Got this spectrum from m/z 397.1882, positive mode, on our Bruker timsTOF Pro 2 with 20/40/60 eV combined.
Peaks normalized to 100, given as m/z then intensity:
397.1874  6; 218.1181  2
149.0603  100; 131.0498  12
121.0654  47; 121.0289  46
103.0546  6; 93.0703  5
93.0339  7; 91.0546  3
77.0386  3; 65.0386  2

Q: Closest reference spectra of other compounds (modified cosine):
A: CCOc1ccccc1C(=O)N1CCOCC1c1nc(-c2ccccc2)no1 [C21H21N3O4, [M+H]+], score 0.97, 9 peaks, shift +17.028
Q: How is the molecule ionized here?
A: [M+H]+
Q: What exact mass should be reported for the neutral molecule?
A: 396.1798
Q: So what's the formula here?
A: C21H24N4O4
Q: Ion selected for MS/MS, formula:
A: C21H25N4O4+
Q: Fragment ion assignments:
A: 149.0603 C9H9O2+; 131.0498 C9H7O+; 121.0654 C8H9O+; 121.0289 C7H5O2+; 93.0339 C6H5O+
Q: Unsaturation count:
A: 12
Q: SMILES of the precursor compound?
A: CCCc1nc(-c2noc(C3CCCN3C(=O)c3ccccc3OCC)n2)co1
